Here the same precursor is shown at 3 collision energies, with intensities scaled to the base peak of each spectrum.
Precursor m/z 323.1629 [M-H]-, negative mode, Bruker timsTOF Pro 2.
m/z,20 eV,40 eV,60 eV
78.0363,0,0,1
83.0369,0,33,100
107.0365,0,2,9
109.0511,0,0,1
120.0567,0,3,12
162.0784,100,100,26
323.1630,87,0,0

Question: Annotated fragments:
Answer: 162.0784 C7H8N5-
Question: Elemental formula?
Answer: C17H20N6O
Question: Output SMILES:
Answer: Cc1cccc(C(=O)NCCNc2c(C)c(C)nc3ncnn23)c1
